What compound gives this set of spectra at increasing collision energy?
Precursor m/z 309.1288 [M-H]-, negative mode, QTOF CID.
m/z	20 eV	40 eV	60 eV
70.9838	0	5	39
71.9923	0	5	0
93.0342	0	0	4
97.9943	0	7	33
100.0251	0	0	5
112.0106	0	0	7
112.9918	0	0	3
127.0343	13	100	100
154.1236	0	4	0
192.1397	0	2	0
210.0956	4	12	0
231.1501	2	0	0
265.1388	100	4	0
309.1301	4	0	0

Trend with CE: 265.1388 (C14H21N2OS-) dominant early, 127.0343 (C5H7N2S-) dominant late.
Fragments: 265.1388 C14H21N2OS-; 127.0343 C5H7N2S-
Formula: C15H22N2O3S
Smiles: s1c(CNC(=O)CC2CCCC(C)C2)nc(C(=O)O)c1C
